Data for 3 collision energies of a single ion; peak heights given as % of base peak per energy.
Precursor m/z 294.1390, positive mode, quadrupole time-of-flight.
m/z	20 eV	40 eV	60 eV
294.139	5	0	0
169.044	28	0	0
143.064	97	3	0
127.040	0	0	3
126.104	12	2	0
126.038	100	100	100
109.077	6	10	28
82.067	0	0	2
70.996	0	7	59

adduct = [M+H]+
fragments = 169.044 C7H9N2OS+, 143.064 C6H11N2S+, 126.104 C6H12N3+, 126.038 C6H8NS+, 109.077 C6H9N2+
formula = C13H19N5OS
smiles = CCc1nc(CNC(=O)NCCc2cnn(C)c2)cs1
